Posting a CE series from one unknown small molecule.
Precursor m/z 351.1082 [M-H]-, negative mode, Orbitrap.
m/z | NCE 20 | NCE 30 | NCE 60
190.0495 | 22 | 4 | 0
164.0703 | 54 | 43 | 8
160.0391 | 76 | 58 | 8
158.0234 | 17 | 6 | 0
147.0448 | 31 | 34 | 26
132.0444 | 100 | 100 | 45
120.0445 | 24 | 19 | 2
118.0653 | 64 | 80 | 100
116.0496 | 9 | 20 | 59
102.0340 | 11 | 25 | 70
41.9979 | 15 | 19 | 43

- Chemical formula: C18H16N4O4
- Structure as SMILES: O=C(Cn1nnc2ccccc2c1=O)NC(Cc1ccccc1)C(=O)O
- Known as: (2S)-2-[[2-(4-oxo-1,2,3-benzotriazin-3-yl)acetyl]amino]-3-phenylpropanoic acid
